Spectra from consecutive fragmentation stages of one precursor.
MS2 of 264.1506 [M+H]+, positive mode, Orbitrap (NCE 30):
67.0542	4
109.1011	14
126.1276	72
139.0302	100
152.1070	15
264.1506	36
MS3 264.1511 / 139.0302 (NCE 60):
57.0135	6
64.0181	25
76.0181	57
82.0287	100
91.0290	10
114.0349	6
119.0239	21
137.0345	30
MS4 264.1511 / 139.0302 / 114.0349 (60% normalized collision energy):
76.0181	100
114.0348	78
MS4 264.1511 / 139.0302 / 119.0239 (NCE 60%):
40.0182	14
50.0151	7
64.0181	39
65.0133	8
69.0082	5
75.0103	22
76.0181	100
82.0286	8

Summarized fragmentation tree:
C14H19FN3O+, minus C8H15N gives C6H4FN2O+, minus FH gives C6H3N2O+
- Molecular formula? C14H18FN3O
- Propose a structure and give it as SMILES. C12CCCC(C1)CN(C(=O)Nc1ccc(F)nc1)C2
- Give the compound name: N-(6-fluoropyridin-3-yl)-3-azabicyclo[3.3.1]nonane-3-carboxamide
